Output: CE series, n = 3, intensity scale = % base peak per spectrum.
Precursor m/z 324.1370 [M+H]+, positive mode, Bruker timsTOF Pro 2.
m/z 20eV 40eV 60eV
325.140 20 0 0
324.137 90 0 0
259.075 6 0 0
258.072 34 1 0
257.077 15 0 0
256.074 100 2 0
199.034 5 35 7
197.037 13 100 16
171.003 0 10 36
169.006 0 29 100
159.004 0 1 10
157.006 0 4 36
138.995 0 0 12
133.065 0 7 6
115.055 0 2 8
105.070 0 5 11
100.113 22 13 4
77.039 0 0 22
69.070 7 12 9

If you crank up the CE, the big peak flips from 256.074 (C12H15ClNO3+) to 169.006 (C8H6ClO2+).
1. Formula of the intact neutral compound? C17H22ClNO3
2. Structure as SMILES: CC(C1CC1)N(C)C(=O)Cc1cc(Cl)c2c(c1)OCCCO2
